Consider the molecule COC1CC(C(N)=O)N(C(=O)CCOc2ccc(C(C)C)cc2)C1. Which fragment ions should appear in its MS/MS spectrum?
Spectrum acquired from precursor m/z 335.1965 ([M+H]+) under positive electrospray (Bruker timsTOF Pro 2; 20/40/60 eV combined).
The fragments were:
ProductMz: 68.050; 77.039; 91.056; 100.076; 107.051; 149.058; 149.062; 290.172
height: 16; 4; 3; 100; 13; 5; 22; 20
